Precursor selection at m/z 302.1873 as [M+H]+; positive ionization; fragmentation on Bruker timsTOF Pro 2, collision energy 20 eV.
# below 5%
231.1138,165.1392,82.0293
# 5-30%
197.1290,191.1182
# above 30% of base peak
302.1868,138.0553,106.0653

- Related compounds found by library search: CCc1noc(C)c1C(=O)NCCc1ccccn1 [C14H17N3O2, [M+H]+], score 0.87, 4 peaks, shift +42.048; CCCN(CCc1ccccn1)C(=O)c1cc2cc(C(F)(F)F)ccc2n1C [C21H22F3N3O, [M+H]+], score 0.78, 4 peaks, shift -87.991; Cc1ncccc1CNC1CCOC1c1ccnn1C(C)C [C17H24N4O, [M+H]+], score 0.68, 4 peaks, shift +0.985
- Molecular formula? C17H23N3O2
- Main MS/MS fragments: 197.1290 C10H17N2O2+; 191.1182 C11H15N2O+; 138.0553 C7H8NO2+; 106.0653 C7H8N+
- What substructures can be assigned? amide, pyridine
- What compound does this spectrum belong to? 5-ethyl-3-methyl-N-propyl-N-[2-(pyridin-2-yl)ethyl]-1,2-oxazole-4-carboxamide
- Tentative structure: CCCN(CCc1ccccn1)C(=O)c1c(C)noc1CC
